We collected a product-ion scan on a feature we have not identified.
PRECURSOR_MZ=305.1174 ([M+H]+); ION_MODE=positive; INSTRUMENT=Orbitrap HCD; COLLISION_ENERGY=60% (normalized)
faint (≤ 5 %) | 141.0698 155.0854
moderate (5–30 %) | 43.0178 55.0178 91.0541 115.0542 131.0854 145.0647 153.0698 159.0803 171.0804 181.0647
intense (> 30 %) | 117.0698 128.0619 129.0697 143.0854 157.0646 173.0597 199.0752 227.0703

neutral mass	304.1099
fragments	227.0703 C14H11O3+; 199.0752 C13H11O2+; 181.0647 C13H9O+; 173.0597 C11H9O2+; 171.0804 C12H11O+; 157.0646 C11H9O+; 153.0698 C12H9+; 91.0541 C7H7+
neutral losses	C6H6 (benzene) to 227.0703
formula	C20H16O3
rdbe	13
groups	phenol, benzene ring
smiles	O=c1oc2c(c(O)c1Cc1ccccc1)-c1ccccc1CC2
name	2-benzyl-1-hydroxy-5,6-dihydro-3H-benzo[f]chromen-3-one
